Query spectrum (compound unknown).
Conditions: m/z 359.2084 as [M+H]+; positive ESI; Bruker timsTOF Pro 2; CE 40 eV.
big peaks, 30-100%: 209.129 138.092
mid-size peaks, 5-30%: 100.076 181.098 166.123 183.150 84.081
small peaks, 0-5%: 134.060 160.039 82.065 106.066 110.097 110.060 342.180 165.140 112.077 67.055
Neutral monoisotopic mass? 358.2005. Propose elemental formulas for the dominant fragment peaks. 209.129 C11H17N2O2+, 138.092 C8H12NO+, 100.076 C5H10NO+. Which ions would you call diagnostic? 84.081 = tetrahydropyridinium (piperidine type). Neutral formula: C19H26N4O3. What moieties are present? amide, lactam, urea, benzene ring, piperidine. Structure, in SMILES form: NC(=O)c1ccc(CNC(=O)N2CCC(N3CCCCC3=O)CC2)cc1.
